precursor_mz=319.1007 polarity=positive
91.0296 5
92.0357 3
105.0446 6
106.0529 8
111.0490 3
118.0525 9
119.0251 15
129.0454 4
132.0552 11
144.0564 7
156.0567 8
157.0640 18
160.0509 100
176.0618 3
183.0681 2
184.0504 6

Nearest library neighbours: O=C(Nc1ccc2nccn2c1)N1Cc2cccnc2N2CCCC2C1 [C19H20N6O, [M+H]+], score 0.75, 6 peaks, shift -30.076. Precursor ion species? [M+H]+. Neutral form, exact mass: 318.0928. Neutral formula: C15H12F2N4O2. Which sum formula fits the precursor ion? C15H13F2N4O2+. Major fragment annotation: 160.0509 C8H6N3O+; 132.0552 C7H6N3+; 118.0525 C7H6N2+; 106.0529 C6H6N2+; 105.0446 C6H5N2+. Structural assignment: O=C(Nc1cccc2nccn12)c1oc(C2CC2)nc1C(F)F. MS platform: Bruker timsTOF Pro 2. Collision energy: 60 eV. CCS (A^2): 173.2.
